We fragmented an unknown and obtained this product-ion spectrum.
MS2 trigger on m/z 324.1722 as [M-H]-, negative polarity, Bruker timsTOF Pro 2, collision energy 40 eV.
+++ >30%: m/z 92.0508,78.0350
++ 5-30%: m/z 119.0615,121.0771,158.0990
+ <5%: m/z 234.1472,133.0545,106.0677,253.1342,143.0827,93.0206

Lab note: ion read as [M-H]-, so M = 324.1722 + 1.0073 = 325.1795 Da.
Accurate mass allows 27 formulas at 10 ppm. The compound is C19H23N3O2 (+1.4 ppm, 10 rings plus double bonds).
Assigned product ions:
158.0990 C11H12N-, loss of C8H10N2O2
121.0771 C7H9N2-, loss of C12H13NO2
119.0615 C7H7N2-, loss of C12H15NO2
92.0508 C6H6N-, loss of C13H16N2O2
78.0350 C5H4N-, loss of C14H18N2O2
The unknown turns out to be 2-{[methyl(1-phenylpiperidin-3-yl)amino]methyl}pyridine-3-carboxylic acid; its formula is C19H23N3O2 and its SMILES is CN(Cc1ncccc1C(=O)O)C1CCCN(c2ccccc2)C1.
Without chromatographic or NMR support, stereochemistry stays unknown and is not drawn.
